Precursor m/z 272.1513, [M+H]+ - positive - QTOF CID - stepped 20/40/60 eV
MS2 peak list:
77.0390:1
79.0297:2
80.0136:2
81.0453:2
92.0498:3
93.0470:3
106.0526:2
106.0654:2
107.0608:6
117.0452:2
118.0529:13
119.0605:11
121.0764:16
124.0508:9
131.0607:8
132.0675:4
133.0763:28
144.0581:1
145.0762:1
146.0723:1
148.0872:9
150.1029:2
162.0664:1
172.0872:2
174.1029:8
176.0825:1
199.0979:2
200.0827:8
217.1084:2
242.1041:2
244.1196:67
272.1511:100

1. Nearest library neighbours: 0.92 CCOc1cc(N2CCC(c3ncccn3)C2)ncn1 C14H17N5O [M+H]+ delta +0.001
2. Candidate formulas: C11H18FN5O2 (-1.6 ppm), C14H17N5O (+2.6 ppm), C13H22ClN3O (-4.1 ppm), C8H19F2N5O3 (-5.8 ppm); 14 CHNOPSFCl formulas within 10 ppm
3. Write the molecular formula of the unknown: C14H17N5O
4. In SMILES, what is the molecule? n1cnc(N2CCC(c3cnccn3)C2)cc1OCC
